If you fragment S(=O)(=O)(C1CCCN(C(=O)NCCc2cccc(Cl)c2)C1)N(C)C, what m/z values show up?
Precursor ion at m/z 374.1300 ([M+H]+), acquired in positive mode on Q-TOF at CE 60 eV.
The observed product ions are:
**Big peaks** 84.0815 [C5H10N+]
**Mid-size peaks** 72.0451 [C3H6NO+],82.0659 [C5H8N+],103.0549 [C8H7+],139.0317 [C8H8Cl+]
**Small peaks** 67.0550 [C5H7+],77.0393 [C6H5+],82.0294 [C4H4NO+],92.0498 [C6H6N+],110.0608 [C6H8NO+],155.1181 [C8H15N2O+]
